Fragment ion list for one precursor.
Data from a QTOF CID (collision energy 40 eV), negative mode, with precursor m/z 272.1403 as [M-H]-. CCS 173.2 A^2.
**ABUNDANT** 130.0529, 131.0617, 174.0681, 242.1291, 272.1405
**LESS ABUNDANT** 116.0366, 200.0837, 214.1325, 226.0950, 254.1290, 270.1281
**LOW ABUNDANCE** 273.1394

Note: [M-H]- assumed; M = 272.1403 + 1.0073 = 273.1476 Da.
Q: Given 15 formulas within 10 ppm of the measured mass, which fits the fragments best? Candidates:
C15H19N3O2 -0.6 ppm, 96%
C8H19N9S -3.1 ppm, 71%
C8H16FN9O +5.1 ppm, 97%
C13H24NO3P -6.6 ppm, 72%
C13H18F3N3 +8.4 ppm, 71%
Candidate C15H19N3O2 preferred (-0.6 ppm, RDBE 8); candidates such as C8H16FN9O achieve the same coverage only with more heteroatom kinds.
Sub-formulas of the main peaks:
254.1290 C15H16N3O-, loss of water (H2O)
242.1291 C14H16N3O-, loss of formaldehyde (CH2O)
200.0837 C11H10N3O-, loss of C4H8O
174.0681 C9H8N3O-, loss of C6H10O
131.0617 C8H7N2-, loss of C7H11NO2
130.0529 C8H6N2-, loss of C7H12NO2
116.0366 C7H4N2-, loss of C8H14NO2
Proposed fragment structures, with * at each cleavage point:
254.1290 *CC1CCN(C(=O)c2cccc3[nH]c(C)nc23)CC1
242.1291 *C1CCN(C(=O)c2cccc3[nH]c(C)nc23)CC1
174.0681 *N(*)C(=O)c1cccc2[nH]c(C)nc12
131.0617 *c1cccc2[nH]c(C)nc12
Formula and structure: C15H19N3O2; Cc1nc2c(C(=O)N3CCC(CO)CC3)cccc2[nH]1
